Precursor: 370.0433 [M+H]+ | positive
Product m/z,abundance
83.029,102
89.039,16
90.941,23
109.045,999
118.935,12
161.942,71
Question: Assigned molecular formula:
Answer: C15H13ClFN3O3S
Question: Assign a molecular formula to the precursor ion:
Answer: C15H14ClFN3O3S+
Question: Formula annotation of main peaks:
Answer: 161.942 C4HClNO2S+, 109.045 C7H6F+
Question: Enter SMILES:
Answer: O=C(NC1CCN(Cc2ccc(F)cc2)C1=O)c1snc(O)c1Cl
Question: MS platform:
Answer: Bruker timsTOF Pro 2
Question: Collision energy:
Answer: 60 eV
Question: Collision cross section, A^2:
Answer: 182.9
